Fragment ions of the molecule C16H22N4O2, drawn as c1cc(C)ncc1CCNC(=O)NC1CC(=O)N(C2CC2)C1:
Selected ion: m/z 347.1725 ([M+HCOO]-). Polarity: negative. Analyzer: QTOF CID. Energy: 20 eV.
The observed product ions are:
122.0606 : 100 = C7H8NO- | 178.0947 : 3 | 182.0933 : 9 = C8H12N3O2- | 301.1674 : 43 = C16H21N4O2- | 347.1774 : 6
